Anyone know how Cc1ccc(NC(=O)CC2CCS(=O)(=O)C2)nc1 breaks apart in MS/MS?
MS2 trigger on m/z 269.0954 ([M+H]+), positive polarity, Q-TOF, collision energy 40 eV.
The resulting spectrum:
92.050 377 C6H6N+
109.077 999 C6H9N2+
110.061 75 C6H8NO+
133.033 307 C5H9O2S+
135.056 47 C7H7N2O+
147.092 83 C9H11N2+
161.027 54 C6H9O3S+
175.088 185 C10H11N2O+
